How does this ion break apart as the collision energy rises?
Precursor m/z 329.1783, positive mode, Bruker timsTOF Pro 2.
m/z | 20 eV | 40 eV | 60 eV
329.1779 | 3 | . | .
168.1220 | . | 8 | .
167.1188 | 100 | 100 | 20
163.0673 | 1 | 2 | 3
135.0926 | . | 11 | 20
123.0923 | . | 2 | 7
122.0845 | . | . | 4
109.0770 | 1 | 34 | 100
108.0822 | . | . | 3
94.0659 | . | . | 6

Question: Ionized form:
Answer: [M+H]+
Question: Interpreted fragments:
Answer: 167.1188 C9H15N2O+
Question: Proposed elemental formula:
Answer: C18H21FN4O
Question: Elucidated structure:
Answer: c1(F)ccc2c(NCc3c(C)nn(CCOC)c3C)ccnc2c1
